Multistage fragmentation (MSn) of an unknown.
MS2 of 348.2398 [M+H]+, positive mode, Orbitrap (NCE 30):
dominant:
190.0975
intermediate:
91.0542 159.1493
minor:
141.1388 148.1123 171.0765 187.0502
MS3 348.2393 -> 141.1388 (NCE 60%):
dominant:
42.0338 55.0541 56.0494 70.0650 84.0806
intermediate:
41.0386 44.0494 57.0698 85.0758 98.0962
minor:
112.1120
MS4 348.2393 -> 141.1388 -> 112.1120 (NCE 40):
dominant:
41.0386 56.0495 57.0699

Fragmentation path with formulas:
C18H30N5O2+ -(C10H13N3O2)-> C8H17N2+ -(CH3N)-> C7H14N+
- Which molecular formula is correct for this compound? C18H29N5O2
- In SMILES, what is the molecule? c1(NC(=O)N2CCN(CC(C)(C)O)CC2)cccnc1N1CCCC1
